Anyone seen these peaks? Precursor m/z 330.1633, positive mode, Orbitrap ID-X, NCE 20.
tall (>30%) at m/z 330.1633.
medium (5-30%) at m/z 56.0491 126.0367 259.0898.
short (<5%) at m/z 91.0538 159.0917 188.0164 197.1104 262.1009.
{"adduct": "[M+H]+", "candidate_formulas": "C10H19N9O4 (+0.1 ppm), C18H23N3OS (-0.5 ppm), C13H23F4N3S (+3.5 ppm), C11H20FN9S (+4.2 ppm), C13H18F3N7 (-4.7 ppm); 18 CHNOPSFCl formulas within 5 ppm", "formula": "C18H23N3OS", "precursor_ion": "C18H24N3OS+", "smiles": "Cc1nc2ccccc2n1C1CN(C(=O)CSC2CCCC2)C1"}
